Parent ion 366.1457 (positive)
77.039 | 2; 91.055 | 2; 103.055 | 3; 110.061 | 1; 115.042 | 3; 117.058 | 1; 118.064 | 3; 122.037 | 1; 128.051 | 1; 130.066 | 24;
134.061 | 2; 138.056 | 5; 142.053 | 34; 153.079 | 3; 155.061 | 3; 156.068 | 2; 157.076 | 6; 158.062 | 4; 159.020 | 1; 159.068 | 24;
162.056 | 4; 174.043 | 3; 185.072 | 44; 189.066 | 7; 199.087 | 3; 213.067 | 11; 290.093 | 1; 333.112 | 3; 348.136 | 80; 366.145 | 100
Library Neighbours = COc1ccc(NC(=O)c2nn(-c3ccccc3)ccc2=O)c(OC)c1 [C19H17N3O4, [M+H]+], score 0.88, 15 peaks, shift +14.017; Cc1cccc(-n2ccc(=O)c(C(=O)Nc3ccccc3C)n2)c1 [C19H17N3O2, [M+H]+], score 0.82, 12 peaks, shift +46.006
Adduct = [M+H]+
Neutral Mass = 365.1376
Formula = C20H19N3O4
Smiles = COc1ccc(NC(=O)c2nn(-c3ccc(C)cc3)ccc2=O)c(OC)c1
Name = N-(2,4-dimethoxyphenyl)-1-(4-methylphenyl)-4-oxo-1,4-dihydropyridazine-3-carboxamide
Instrument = Bruker timsTOF Pro 2
Collision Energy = 20/40/60 eV combined
Ccs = 188.7
